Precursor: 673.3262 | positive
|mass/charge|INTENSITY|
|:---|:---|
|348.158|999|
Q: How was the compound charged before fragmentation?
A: [2M+Na]+
Q: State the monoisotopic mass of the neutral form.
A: 325.1678
Q: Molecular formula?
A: C20H23NO3
Q: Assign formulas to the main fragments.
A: 348.158 C20H23NNaO3+
Q: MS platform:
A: Bruker timsTOF Pro 2
Q: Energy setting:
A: 20 eV
Q: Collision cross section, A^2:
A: 272.1
